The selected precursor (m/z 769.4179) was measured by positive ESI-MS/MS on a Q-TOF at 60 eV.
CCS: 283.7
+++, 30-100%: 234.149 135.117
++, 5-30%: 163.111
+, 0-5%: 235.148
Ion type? [2M+H]+
Based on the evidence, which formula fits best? C22H28N2O4
Peak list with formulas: 234.149 C14H20NO2+, 163.111 C11H15O+, 135.117 C10H15+
Calculate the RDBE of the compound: 10
Substructures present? ester, amide, methoxy, benzene ring
Please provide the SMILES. COC(=O)c1cccc(NC(=O)CCNC(=O)C23CC4CC(CC(C4)C2)C3)c1
